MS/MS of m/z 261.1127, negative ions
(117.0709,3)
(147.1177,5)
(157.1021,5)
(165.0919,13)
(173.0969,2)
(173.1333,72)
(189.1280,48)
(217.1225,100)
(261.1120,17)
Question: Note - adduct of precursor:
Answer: [M-H]-
Question: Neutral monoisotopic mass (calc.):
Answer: 262.1205
Question: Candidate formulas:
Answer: C13H20F2OS (-1.2 ppm), C10H19ClN4O2 (+1.2 ppm), C15H18O4 (-2.0 ppm), C8H15FN6O3 (+3.9 ppm); 9 CHNOPSFCl formulas within 5 ppm
Question: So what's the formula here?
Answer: C15H18O4
Question: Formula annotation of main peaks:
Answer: 217.1225 C14H17O2-; 189.1280 C13H17O-; 173.1333 C13H17-; 165.0919 C10H13O2-; 157.1021 C12H13-; 147.1177 C11H15-
Question: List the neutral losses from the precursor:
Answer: CO2 (carbon dioxide) to 217.1225
Question: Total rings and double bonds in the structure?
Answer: 7
Question: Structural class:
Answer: Terpene lactones
Question: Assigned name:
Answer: pentalenolactone E
Question: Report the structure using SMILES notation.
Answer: C=C1C(=O)OCC2C(C(=O)O)=CC3CC(C)(C)CC132
Question: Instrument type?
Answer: Orbitrap ID-X, MSn scans merged into one pseudo-MS2
Question: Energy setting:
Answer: merged NCE 20/30/40/60
